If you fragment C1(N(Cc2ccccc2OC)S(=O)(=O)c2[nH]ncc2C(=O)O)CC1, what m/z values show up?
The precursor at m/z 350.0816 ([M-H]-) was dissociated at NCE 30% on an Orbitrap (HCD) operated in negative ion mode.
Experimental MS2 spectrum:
masses = np.array([350.0812,200.0492,174.9812,173.9735,171.0558,130.9915,111.0195,67.0297,66.0218,65.0140])
heights = np.array([11,3,43,7,4,17,100,14,5,6])
ion = ["C15H16N3O5S-","C7H10N3O2S-","C4H3N2O4S-","C4H2N2O4S-","","C3H3N2O2S-","C4H3N2O2-","C3H3N2-","C3H2N2-","C3HN2-"]
